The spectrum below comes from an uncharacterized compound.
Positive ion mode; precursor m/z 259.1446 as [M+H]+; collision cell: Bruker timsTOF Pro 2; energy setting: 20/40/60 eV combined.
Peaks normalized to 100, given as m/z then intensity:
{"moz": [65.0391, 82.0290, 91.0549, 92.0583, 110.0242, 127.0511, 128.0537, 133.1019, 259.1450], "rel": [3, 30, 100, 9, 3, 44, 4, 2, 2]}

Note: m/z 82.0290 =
C4H4NO+
Provide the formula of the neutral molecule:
C15H18N2O2
What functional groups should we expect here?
amide; benzene ring
Canonical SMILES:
Cc1cc(C(=O)NC(C)CCc2ccccc2)on1
